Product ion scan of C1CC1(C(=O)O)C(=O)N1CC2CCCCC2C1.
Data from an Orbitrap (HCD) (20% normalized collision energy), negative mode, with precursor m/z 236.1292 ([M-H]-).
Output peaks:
mz_values = [61.988, 190.123, 192.139, 224.129, 236.128]
intensity_values = [0.04, 0.06, 0.22, 0.03, 1.00]
